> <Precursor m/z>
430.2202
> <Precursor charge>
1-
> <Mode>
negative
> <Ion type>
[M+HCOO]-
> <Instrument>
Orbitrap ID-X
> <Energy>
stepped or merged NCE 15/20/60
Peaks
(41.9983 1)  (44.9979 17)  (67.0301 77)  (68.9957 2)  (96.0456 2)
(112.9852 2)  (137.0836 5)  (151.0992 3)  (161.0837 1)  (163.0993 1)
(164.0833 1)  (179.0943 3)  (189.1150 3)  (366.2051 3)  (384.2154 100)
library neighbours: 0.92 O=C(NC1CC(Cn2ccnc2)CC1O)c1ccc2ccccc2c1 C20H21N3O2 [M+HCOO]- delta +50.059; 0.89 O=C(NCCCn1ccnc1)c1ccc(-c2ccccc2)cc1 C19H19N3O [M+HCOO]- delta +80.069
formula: C19H27N7O2
fragments: 384.2154 C19H26N7O2-, 179.0943 C8H11N4O-, 137.0836 C6H9N4-, 67.0301 C3H3N2-
neutral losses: CH2O2 (formic acid from the adduct) to 384.2154
groups: amide, alcohol, pyrrolidine, imidazole, pyrimidine
smiles: CN(C)c1cc(N2CC(O)CC2CNC(=O)C2CC(n3ccnc3)C2)ncn1
